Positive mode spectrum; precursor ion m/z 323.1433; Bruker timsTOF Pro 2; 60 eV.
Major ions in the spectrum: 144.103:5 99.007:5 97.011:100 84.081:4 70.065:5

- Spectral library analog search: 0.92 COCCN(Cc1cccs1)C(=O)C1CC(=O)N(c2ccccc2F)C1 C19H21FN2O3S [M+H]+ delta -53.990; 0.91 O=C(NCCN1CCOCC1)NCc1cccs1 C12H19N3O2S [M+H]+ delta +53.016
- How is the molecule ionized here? [M+H]+
- Molecule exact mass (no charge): 322.1351
- Possible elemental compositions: C13H20F6O2 (-2.3 ppm), C16H22N2O3S (+2.8 ppm), C11H23ClN6OS (+5.5 ppm); 45 CHNOPSFCl formulas within 10 ppm
- Molecular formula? C16H22N2O3S
- Output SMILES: Cc1cc(C2CCCN2CC(O)COCc2cccs2)on1
- Chemical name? 1-[2-(3-methyl-1,2-oxazol-5-yl)pyrrolidin-1-yl]-3-[(thiophen-2-yl)methoxy]propan-2-ol
